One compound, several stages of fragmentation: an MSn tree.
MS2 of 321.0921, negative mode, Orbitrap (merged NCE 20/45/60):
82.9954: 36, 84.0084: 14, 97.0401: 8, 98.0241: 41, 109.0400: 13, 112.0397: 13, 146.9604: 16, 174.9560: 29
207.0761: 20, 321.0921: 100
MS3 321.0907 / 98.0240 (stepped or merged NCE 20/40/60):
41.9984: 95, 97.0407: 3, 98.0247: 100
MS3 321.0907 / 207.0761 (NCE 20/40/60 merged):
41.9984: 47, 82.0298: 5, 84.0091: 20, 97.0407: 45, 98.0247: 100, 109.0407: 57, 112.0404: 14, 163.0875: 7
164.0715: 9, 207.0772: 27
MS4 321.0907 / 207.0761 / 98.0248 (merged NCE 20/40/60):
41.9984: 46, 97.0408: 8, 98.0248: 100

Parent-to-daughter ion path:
C15H17N2O4S-, minus C11H13NO2S gives C4H4NO2-
C15H17N2O4S-, minus C5H6OS gives C10H11N2O3-, minus C6H7NO gives C4H4NO2-
Q: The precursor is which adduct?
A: [M-H]-
Q: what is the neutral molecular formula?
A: C15H18N2O4S
Q: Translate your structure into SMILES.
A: O=C(CN1C(=O)CCC1=O)NC1(c2cccs2)CCOCC1
